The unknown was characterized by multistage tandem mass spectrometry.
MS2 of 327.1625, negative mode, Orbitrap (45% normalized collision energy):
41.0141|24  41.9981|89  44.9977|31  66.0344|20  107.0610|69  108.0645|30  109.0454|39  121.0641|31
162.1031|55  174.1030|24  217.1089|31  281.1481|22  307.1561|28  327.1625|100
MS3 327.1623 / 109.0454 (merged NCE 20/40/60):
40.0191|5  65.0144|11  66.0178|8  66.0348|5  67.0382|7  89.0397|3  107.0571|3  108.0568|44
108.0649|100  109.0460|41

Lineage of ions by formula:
C18H20FN4O-, minus C11H14N4O gives C7H6F-
Adduct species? [M-H]-
Formula: C18H21FN4O
What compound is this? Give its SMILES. Cc1cccc(C(=O)N2CCCC(c3n[nH]c(C4CC4)n3)C2)c1F
